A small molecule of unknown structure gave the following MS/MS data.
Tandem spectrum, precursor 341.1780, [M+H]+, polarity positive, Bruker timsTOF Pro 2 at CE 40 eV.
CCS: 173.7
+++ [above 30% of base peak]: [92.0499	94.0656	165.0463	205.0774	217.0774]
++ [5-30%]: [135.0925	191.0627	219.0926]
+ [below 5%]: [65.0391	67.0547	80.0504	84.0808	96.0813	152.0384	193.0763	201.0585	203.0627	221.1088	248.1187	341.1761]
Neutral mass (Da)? 340.1699
What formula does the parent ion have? C19H22FN4O+
Determine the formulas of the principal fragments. 205.0774 C11H10FN2O+, 94.0656 C6H8N+, 92.0499 C6H6N+
Product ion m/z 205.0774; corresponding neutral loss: C8H12N2
Based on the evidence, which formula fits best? C19H21FN4O
Functional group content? tertiary amine, aniline nitrogen, benzene ring, pyridine, pyrrolidine, aryl fluoride
Best-matching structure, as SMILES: CN(Cc1cccnc1)CC1CCN(c2nc3cc(F)ccc3o2)C1
